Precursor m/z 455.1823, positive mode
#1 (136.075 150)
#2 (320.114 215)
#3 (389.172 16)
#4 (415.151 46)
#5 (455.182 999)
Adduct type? [M+H]+. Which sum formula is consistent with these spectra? C25H22N6O3. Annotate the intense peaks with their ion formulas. 415.151 C22H19N6O3+; 320.114 C17H14N5O2+; 136.075 C8H10NO+. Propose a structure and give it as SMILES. CC#CC(=O)N1CCC(n2c(=O)n(-c3ccc(Oc4ccccc4)cc3)c3c(N)ncnc32)C1. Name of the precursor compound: Tirabrutinib. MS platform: Orbitrap ID-X. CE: 20% (normalized).
